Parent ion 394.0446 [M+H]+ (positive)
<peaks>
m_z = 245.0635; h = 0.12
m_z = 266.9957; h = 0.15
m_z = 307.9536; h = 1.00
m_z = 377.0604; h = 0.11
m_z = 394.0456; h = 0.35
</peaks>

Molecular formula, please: C14H12Cl2F3N5O
Write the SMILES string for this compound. O=C(c1cnn(-c2ncc(Cl)cc2Cl)c1C(F)(F)F)N1CCNCC1
MS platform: Bruker timsTOF Pro 2
Which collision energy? 20 eV
Collision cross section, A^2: 210.7
